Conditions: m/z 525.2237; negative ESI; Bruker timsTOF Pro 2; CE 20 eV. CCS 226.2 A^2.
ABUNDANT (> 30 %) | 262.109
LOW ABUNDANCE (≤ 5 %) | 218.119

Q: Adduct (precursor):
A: [2M-H]-
Q: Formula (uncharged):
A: C14H17NO4
Q: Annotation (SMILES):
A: O=C(O)c1cccc(CNC(=O)C2CCCOC2)c1
